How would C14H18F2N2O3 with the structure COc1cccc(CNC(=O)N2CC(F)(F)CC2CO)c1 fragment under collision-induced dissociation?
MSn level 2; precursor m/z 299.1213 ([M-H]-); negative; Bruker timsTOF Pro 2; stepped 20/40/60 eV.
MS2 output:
66.036 61%, 78.035 12%, 96.047 15%, 98.042 58%, 116.052 6% C5H7FNO-, 134.060 43% C8H8NO-, 162.056 54% C9H8NO2-, 180.065 6%, 259.107 3% C14H15N2O3-, 279.115 100% C14H16FN2O3-, 299.120 6% C14H17F2N2O3-
CCS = 167.5
